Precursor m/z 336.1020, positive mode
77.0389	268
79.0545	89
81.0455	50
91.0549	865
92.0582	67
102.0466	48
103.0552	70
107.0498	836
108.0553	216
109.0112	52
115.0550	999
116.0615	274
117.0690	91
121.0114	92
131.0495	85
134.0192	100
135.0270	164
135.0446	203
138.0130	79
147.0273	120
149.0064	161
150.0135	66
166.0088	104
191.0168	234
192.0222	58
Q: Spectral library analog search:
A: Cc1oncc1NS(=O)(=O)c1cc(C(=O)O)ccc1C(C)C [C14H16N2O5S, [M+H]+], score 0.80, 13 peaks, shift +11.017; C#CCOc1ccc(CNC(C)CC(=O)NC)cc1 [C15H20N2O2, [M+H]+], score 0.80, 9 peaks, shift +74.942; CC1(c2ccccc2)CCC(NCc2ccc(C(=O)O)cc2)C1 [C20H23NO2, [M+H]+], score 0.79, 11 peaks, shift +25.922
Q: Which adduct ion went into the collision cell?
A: [M+H]+
Q: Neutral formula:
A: C15H17N3O4S
Q: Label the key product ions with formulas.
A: 191.0168 C10H7O2S+; 135.0270 C8H7S+; 115.0550 C9H7+; 91.0549 C7H7+; 77.0389 C6H5+
Q: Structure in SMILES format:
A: CC(C)c1ccc(C(=O)O)cc1S(=O)(=O)NCc1cccnn1
Q: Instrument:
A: Bruker timsTOF Pro 2
Q: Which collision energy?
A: 60 eV
Q: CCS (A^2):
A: 178.1
